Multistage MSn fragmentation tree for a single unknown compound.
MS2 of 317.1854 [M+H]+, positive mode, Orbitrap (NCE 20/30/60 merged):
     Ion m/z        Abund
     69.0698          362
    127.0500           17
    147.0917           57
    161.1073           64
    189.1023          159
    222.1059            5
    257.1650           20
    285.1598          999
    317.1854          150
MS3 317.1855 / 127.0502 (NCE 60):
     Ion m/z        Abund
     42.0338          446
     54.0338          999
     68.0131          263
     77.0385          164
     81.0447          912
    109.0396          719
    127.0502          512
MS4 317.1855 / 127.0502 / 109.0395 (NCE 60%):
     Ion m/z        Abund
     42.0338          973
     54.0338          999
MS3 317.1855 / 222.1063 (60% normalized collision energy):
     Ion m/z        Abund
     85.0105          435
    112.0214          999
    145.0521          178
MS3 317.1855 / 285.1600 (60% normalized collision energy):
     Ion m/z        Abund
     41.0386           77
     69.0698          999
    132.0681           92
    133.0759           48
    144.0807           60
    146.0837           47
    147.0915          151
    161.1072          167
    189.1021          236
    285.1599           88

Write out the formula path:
C18H25N2O3+, minus CH4O gives C17H21N2O2+
1. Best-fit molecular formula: C18H24N2O3
2. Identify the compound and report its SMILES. COCCN1C(=O)CCc2cc(NC(=O)C3CCCC3)ccc21
3. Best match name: N-[1-(2-METHOXYETHYL)-2-OXO-1,2,3,4-TETRAHYDROQUINOLIN-6-YL]CYCLOPENTANECARBOXAMIDE
